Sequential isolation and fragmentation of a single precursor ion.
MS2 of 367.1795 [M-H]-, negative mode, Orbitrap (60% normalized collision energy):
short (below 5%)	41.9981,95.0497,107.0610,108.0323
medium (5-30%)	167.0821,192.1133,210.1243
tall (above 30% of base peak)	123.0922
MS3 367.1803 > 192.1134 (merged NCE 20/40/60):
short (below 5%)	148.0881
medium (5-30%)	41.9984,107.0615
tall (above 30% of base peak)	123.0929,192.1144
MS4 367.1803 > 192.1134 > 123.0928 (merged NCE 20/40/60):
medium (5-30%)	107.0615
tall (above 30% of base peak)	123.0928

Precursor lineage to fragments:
C17H27N4O3S- -(C7H13NO2S)-> C10H14N3O- -(C3H3NO)-> C7H11N2-
Formula: C17H28N4O3S
Smiles: CN=S1(=O)CCC2(CC1)CN(C(=O)c1nc[nH]c1C(C)(C)C)CCO2
